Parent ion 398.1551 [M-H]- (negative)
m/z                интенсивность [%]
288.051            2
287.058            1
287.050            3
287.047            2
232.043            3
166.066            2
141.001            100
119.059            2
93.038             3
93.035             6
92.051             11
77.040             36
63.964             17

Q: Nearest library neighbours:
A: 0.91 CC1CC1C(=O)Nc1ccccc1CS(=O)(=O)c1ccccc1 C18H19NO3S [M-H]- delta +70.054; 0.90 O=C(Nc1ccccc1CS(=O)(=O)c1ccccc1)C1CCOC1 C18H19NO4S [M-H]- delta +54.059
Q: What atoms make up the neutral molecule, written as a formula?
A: C21H25N3O3S
Q: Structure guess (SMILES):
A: C1C(CC2CC2)CN1C(=O)NCc1ccccc1NS(=O)(=O)c1ccccc1
Q: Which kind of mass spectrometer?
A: Bruker timsTOF Pro 2
Q: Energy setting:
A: 60 eV
Q: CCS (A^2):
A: 196.8
